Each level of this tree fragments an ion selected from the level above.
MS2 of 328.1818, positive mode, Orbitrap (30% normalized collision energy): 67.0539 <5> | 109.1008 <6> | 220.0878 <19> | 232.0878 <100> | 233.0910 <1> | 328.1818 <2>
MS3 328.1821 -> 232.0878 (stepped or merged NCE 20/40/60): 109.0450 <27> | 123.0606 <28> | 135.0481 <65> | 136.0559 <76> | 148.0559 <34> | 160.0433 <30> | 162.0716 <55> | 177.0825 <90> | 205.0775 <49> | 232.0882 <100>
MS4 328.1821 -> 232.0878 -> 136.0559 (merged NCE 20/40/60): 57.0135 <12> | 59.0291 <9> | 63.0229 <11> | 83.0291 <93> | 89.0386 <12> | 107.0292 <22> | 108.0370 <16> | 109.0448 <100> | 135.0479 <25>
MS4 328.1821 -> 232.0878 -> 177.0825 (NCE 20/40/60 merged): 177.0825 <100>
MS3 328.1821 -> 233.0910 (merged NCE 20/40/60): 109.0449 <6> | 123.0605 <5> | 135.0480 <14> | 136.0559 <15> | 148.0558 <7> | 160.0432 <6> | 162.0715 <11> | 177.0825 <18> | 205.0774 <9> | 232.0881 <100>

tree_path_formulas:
C19H23FN3O+ -(C7H12)-> C12H11FN3O+ -(C2HNO)-> C10H10FN2+
Q: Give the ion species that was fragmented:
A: [M+H]+
Q: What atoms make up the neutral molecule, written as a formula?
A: C19H22FN3O
Q: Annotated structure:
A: Cc1ccc(-n2ccnc(NCCC3=CCCCC3)c2=O)cc1F
